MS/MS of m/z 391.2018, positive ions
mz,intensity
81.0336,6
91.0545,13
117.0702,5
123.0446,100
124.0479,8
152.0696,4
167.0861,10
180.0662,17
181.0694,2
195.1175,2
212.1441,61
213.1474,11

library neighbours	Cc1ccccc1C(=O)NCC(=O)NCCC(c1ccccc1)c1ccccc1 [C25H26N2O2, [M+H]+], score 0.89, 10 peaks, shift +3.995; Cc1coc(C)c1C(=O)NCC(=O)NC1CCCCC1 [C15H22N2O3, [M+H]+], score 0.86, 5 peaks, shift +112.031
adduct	[M+H]+
formula	C24H26N2O3
precursor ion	C24H27N2O3+
groups	amide; benzene ring; furan
smiles	Cc1cc(C(=O)NCC(=O)NCCC(c2ccccc2)c2ccccc2)c(C)o1
instrument	Bruker timsTOF Pro 2
collision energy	stepped 20/40/60 eV
ccs	201.8
